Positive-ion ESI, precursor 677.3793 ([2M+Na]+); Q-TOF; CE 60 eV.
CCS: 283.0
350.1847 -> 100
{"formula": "C19H25N3O2", "precursor_ion": "C38H50N6NaO4+"}
